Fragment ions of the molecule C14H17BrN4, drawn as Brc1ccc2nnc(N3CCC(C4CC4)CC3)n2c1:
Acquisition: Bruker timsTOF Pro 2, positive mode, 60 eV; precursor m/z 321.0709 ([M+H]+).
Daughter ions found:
92.037 / 100; 92.934 / 6; 116.934 / 9; 119.048 / 12; 132.056 / 3; 133.064 / 16; 134.061 / 8; 143.945 / 37; 146.068 / 8; 147.068 / 7; 159.067 / 8; 170.956 / 13; 173.083 / 5; 224.978 / 3
Ion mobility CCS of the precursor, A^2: 168.8
